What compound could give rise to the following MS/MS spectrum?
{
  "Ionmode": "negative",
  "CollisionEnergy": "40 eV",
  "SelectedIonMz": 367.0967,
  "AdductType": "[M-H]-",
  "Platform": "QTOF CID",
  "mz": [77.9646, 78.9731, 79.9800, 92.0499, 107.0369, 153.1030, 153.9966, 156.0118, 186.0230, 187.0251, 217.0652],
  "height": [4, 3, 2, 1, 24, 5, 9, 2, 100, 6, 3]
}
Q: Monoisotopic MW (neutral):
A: 368.1042
Q: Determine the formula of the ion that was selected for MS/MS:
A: C16H19N2O6S-
Q: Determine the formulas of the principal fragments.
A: 186.0230 C7H8NO3S-, 153.9966 C6H4NO2S-, 153.1030 C8H13N2O-, 78.9731 HNO2S-, 77.9646 NO2S-
Q: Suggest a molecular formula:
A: C16H20N2O6S
Q: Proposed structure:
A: CCC(NS(=O)(=O)c1ccc(C(=O)O)cc1OC)c1c(C)noc1C
